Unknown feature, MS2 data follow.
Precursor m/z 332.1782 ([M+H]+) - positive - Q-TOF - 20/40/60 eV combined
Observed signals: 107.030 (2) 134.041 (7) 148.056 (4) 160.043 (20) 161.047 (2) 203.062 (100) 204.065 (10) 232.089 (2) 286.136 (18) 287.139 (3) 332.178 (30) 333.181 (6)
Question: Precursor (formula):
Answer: C18H23FN3O2+
Question: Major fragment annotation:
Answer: 286.136 C16H17FN3O+; 203.062 C11H8FN2O+; 160.043 C9H5FN2+
Question: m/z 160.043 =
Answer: C9H5FN2+
Question: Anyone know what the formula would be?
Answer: C18H22FN3O2
Question: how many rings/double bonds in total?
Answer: 9
Question: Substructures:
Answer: amide; benzene ring; piperidine; pyrazole; aryl fluoride
Question: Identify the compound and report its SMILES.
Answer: CCOC1CCN(C(=O)c2cc(C)n(-c3ccc(F)cc3)n2)CC1
Question: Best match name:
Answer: 4-ethoxy-1-[1-(4-fluorophenyl)-5-methyl-1H-pyrazole-3-carbonyl]piperidine
